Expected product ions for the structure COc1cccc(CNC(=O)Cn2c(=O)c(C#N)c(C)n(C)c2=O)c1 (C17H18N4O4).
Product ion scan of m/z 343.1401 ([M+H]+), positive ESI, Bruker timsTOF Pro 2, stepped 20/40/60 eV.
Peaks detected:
big peaks [above 30% of base peak]:
121.0658 [C8H9O+] / 178.0618 [C8H8N3O2+]
mid-size peaks [5-30%]:
77.0394 [C6H5+] / 91.0551 [C7H7+] / 206.0567 [C9H8N3O3+]
small peaks [below 5%]:
78.0472 [C6H6+] / 80.0141 / 106.0405 [C5H4N3+] / 166.0612 [C7H8N3O2+]
Ion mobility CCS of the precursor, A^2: 184.3
